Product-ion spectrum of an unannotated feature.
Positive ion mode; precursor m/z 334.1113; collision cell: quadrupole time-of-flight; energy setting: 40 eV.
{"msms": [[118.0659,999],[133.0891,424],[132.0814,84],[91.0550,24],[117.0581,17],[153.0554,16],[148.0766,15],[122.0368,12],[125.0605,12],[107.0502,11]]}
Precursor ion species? [M+H]+. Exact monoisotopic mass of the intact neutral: 333.1035. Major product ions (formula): 133.0891 C9H11N+; 132.0814 C9H10N+; 118.0659 C8H8N+. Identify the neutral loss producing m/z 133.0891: C8H9O4S. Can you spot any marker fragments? 91.0550 = benzyl/tropylium. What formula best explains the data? C17H19NO4S. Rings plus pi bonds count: 9. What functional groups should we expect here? methoxy; aniline nitrogen; sulfonamide; benzene ring. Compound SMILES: COc1ccc(S(=O)(=O)N2c3ccccc3CC2C)c(OC)c1.
